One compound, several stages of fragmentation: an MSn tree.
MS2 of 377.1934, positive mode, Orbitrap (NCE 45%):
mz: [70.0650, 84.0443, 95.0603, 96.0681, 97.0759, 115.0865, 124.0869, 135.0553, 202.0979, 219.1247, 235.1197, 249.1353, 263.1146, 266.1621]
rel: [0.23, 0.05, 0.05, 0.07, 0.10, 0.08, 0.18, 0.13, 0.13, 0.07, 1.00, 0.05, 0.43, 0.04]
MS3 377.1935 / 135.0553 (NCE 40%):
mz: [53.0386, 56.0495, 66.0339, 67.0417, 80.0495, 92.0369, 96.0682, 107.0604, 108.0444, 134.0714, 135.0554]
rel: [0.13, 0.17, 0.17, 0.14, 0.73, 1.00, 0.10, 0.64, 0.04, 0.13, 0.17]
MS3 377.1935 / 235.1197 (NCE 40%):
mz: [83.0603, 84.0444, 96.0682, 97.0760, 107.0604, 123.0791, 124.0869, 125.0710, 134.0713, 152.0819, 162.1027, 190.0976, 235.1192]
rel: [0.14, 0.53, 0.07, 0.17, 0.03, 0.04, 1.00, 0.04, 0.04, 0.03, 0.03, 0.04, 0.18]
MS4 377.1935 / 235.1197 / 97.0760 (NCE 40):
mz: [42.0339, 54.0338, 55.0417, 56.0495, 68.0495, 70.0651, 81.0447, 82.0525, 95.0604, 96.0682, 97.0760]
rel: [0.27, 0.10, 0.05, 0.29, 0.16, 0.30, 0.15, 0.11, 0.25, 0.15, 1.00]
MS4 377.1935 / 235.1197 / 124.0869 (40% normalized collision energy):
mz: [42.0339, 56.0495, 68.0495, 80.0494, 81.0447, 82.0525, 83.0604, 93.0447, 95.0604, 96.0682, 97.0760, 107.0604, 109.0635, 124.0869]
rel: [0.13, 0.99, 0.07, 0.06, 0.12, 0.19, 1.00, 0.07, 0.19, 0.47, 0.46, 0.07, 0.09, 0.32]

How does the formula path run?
C17H25N6O4+, minus C10H18N4O3 gives C7H7N2O+
C17H25N6O4+, minus C6H10N2O2 gives C11H15N4O2+, minus C6H6N2O2 gives C5H9N2+
C17H25N6O4+, minus C6H10N2O2 gives C11H15N4O2+, minus C5H5NO2 gives C6H10N3+
adduct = [M+H]+
formula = C17H24N6O4
smiles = Cn1cncc1CC(NC(=O)C1CCC(=O)N1)C(=O)N1CCCC1C(N)=O
